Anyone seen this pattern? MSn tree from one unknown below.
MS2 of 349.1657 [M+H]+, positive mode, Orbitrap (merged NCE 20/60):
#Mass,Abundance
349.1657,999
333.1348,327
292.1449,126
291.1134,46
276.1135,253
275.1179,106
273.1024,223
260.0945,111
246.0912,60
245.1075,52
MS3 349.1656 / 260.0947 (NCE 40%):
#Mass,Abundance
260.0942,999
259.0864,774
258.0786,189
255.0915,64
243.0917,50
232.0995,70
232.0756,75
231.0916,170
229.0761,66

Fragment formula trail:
C20H21N4O2+, minus C3H9N2O gives C17H12N2O+
Write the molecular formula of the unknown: C20H20N4O2
Any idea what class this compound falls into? Bipyridines and oligopyridines
Proposed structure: c1nc(N)c(-c2ccc(O)cc2)c(CC)c1-c1ccc(C(=O)NC)nc1
